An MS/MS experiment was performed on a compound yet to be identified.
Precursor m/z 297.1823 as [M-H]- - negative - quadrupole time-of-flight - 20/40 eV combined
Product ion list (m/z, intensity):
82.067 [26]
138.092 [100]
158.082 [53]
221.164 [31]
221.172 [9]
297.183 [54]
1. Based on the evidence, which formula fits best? C15H26N2O4
2. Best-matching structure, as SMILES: O=C(CN1CCC(C)CC1)N1CCCC1(COC)C(=O)O
